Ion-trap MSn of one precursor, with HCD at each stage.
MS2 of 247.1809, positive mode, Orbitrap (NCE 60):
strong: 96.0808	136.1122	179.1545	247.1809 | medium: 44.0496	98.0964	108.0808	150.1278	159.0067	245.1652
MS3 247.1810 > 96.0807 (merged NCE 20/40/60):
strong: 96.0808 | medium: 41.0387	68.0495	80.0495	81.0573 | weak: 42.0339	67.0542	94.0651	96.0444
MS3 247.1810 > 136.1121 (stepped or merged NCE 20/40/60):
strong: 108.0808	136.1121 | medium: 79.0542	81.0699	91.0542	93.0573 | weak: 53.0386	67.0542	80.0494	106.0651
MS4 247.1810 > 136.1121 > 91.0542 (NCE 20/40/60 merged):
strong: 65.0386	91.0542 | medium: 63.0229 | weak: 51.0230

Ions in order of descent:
C15H23N2O+ -(C9H13NO)-> C6H10N+
C15H23N2O+ -(C6H9NO)-> C9H14N+ -(C2H7N)-> C7H7+
Which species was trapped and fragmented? [M+H]+. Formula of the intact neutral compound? C15H22N2O. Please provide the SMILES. O=C1C=CCC2C3CCCN4CCCC(CN12)C34. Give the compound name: Sophocarpine.
